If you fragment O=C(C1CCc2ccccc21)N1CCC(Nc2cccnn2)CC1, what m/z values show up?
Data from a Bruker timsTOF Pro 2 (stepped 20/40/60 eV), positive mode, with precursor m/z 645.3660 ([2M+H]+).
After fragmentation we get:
84.0805:31[C5H10N+] 117.0707:55[C9H9+] 179.1303:229[C9H15N4+] 323.1875:999[C19H23N4O+]
CCS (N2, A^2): 244.7
